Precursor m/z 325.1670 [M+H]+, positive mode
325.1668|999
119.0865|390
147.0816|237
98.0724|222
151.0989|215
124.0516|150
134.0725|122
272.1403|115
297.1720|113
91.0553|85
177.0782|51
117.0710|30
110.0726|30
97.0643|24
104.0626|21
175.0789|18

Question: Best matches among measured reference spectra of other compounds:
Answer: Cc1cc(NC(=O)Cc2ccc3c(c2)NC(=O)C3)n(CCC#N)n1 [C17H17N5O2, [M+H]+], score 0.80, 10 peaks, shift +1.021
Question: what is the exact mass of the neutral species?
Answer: 324.1586
Question: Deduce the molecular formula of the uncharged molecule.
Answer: C18H20N4O2
Question: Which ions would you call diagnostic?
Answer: 91.0553 = benzyl/tropylium
Question: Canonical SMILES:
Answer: Cc1cc(NC(=O)C2Cc3cc(C)c(C)cc3O2)n(CCC#N)n1
Question: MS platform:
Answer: Bruker timsTOF Pro 2
Question: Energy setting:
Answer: stepped 20/40/60 eV
Question: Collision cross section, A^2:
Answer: 183.1
